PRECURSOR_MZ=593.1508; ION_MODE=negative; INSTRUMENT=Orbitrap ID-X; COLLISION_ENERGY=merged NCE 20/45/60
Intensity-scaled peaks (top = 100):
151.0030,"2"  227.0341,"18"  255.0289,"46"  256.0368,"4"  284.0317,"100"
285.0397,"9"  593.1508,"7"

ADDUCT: [M-H]-
FORMULA: C27H30O15
SMILES: CC1OC(OC2C(Oc3c(-c4ccc(O)cc4)oc4cc(O)cc(O)c4c3=O)OC(CO)C(O)C2O)C(O)C(O)C1O
NAME: Kaempferol-3-glucorhamnoside
REPORTED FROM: Ginkgo biloba, Clitoria ternatea, Allium ursinum, Mallotus metcalfianus and others
